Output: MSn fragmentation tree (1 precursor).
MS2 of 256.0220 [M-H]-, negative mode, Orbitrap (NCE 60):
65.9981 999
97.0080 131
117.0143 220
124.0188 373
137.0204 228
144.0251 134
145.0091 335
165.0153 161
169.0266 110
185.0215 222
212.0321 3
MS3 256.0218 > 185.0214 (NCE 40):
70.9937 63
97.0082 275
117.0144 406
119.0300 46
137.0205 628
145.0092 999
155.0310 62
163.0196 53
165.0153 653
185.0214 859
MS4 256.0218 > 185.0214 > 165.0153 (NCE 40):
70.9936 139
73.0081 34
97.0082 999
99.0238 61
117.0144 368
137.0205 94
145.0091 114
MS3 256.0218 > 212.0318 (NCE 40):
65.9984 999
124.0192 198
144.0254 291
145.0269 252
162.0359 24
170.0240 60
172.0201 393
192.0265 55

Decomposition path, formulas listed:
C11H5F3NO3- -(CO2)-> C10H5F3NO-
Q: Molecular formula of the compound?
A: C11H6F3NO3
Q: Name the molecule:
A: 5-[2-(trifluoromethyl)phenyl]-1,2-oxazole-4-carboxylic acid
Q: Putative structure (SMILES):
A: O=C(O)c1cnoc1-c1ccccc1C(F)(F)F
